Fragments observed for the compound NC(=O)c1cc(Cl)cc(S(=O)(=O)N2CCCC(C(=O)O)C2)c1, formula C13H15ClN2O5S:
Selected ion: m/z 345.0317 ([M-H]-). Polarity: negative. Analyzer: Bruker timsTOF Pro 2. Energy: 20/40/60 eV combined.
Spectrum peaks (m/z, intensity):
strong (>30%): 345.0325 [C13H14ClN2O5S-] 301.0428 [C12H14ClN2O3S-] 258.0368 [C11H13ClNO2S-]
medium (5-30%): 174.9629 [C6H4ClO2S-] 189.9741 [C6H5ClNO2S-]
weak (<5%): 148.0440 [C5H10NO2S-]
